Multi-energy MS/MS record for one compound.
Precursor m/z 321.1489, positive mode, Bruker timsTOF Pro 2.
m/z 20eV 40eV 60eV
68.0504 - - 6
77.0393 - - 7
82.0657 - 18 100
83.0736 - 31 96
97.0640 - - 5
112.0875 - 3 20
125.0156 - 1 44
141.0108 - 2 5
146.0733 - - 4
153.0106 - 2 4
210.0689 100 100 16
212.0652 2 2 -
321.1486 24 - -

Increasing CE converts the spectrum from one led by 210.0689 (C11H13ClNO+) to one led by 82.0657 (C5H8N+).
1. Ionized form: [M+H]+
2. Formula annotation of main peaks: 210.0689 C11H13ClNO+, 125.0156 C7H6Cl+, 112.0875 C5H10N3+, 83.0736 C5H9N+, 82.0657 C5H8N+
3. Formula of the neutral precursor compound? C16H21ClN4O
4. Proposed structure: CCc1nnc(CN2CCC(Oc3ccccc3Cl)C2)n1C
5. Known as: 3-{[3-(2-chlorophenoxy)pyrrolidin-1-yl]methyl}-5-ethyl-4-methyl-4H-1,2,4-triazole
